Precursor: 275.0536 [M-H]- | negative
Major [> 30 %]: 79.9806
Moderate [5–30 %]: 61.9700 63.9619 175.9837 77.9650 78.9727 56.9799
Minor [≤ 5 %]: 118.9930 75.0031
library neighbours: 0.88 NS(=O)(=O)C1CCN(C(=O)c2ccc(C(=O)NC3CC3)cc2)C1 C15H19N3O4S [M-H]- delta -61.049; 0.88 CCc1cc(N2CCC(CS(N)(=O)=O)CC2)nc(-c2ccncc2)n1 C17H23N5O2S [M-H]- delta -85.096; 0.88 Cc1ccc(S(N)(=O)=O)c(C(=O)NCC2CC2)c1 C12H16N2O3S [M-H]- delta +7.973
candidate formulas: C8H16ClF2N2O2P (+1.0 ppm), C10H14ClFN4S (-1.1 ppm), C10H16N2O3S2 (+2.3 ppm); 23 CHNOPSFCl formulas within 5 ppm
formula: C10H16N2O3S2
fragments: 175.9837 C5H6NO2S2-, 79.9806 H2NO2S-, 77.9650 NO2S-, 63.9619 O2S-, 61.9700 NOS-
smiles: C(=O)(NC(C)CC)c1cc(S(N)(=O)=O)c(C)s1
instrument: Orbitrap ID-X
collision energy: NCE 60%
